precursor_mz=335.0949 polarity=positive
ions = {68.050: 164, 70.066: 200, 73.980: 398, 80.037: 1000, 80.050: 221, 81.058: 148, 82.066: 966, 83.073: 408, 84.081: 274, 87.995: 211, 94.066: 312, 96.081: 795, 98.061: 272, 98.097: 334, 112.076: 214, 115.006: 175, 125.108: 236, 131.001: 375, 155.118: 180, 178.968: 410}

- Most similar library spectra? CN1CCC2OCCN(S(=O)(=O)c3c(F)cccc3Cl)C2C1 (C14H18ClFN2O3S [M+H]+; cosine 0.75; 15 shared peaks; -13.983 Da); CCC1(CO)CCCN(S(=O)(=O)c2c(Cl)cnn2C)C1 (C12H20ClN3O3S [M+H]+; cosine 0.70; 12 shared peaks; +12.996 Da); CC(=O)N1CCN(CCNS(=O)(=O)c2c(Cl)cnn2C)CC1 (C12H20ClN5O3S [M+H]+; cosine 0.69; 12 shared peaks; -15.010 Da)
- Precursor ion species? [M+H]+
- Neutral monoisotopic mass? 334.0866
- Formulas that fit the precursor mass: C12H19ClN4O3S (+2.9 ppm), C12H13F3N4O4 (-3.8 ppm), C12H18F4O4S (+4.3 ppm), C15H21ClFO3P (-7.4 ppm), C13H20ClN2O4P (+8.1 ppm); 91 CHNOPSFCl formulas within 10 ppm
- Identify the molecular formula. C12H19ClN4O3S
- Are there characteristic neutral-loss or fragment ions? 84.081 = tetrahydropyridinium (piperidine type)
- Structure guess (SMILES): CN1CCC2OCCN(S(=O)(=O)c3c(Cl)cnn3C)C2C1
- Instrument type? Bruker timsTOF Pro 2
- Which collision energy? 60 eV
- CCS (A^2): 173.1
